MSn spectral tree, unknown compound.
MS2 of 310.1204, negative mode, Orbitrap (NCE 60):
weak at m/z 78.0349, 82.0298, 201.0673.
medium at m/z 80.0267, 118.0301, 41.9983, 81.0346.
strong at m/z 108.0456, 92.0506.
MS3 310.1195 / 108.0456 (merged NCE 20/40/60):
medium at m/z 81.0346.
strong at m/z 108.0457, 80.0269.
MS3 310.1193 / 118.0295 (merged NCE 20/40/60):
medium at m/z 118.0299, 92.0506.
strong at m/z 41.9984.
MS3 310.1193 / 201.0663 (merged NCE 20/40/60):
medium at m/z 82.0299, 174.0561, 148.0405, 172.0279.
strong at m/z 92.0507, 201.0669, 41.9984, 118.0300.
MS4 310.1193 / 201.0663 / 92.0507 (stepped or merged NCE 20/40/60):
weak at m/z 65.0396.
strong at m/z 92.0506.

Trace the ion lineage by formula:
C17H16N3O3-, minus C11H10N2O2 gives C6H6NO-
C17H16N3O3-, minus C10H12N2O2 gives C7H4NO-
C17H16N3O3-, minus C6H7NO gives C11H9N2O2-, minus C5H3NO2 gives C6H6N-
{"adduct": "[M-H]-", "formula": "C17H17N3O3", "smiles": "Cn1c(C(=O)Nc2ccc(C(=O)NC3CC3)cc2)cccc1=O"}
